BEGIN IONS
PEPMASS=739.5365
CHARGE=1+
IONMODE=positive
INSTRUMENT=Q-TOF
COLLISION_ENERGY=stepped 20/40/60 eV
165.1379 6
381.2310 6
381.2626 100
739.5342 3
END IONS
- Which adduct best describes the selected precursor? [2M+Na]+
- Composition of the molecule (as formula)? C21H34N4O
- Putative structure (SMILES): CCN(C)CC1CCN(C(=O)NCc2ccccc2N2CCCCC2)C1
